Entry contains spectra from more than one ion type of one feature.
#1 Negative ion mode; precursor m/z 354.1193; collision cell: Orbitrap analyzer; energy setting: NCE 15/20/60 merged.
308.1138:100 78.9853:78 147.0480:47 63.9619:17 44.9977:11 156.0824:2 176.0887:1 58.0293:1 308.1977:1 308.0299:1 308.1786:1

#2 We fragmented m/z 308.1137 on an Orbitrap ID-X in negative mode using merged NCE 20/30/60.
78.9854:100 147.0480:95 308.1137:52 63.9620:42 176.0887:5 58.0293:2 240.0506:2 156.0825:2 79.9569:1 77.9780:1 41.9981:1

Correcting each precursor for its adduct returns 309.1211 from 354.1193 as [M+HCOO]-; 309.1210 from 308.1137 as [M-H]-.
Question: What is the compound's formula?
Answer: C13H21F2NO3S
Question: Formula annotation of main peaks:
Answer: from the [M+HCOO]- precursor, 308.1138 C13H20F2NO3S-; 147.0480 C6H11O2S-; 78.9853 CH3O2S-; 63.9619 O2S-
Question: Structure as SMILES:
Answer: O=S(=O)(CC(=O)NC1CCC(F)(F)CC1)C1CCCC1
